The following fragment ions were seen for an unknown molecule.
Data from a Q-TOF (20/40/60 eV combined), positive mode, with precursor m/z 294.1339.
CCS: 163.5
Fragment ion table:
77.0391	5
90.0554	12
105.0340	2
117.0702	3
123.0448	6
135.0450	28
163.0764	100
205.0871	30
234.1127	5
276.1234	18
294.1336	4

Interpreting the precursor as [M+H]+ gives M = 294.1339 - 1.0073, i.e. 293.1266 Da.
Q: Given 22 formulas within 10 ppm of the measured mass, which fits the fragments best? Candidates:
C15H19NO5 +1.0 ppm, 100%
C8H19N7O3S -1.3 ppm, 84%
C8H16FN7O4 +6.3 ppm, 85%
C13H16FN5O2 -7.4 ppm, 92%
C14H20N3O2P -9.2 ppm, 89%
Given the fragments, C15H19NO5 is the most plausible formula (+1.0 ppm; RDBE 7).
Fragment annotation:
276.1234 C15H18NO4+, loss of water (H2O)
234.1127 C13H16NO3+, loss of acetic acid (C2H4O2)
205.0871 C12H13O3+, loss of C3H7NO2
163.0764 C10H11O2+, loss of C5H9NO3
135.0450 C8H7O2+, loss of C7H13NO3
123.0448 C7H7O2+, loss of C8H13NO3
90.0554 C3H8NO2+, loss of C12H12O3
Which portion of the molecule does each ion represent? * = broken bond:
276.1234 *C(=O)CCNC(=O)CCc1ccc2c(c1)OCCCO2
234.1127 *CNC(=O)CCc1ccc2c(c1)OCCCO2
205.0871 *C(=O)CCc1ccc2c(c1)OCCCO2
163.0764 *Cc1ccc2c(c1)OCCCO2
Structure: O=C(O)CCNC(=O)CCc1ccc2c(c1)OCCCO2 (C15H19NO5).
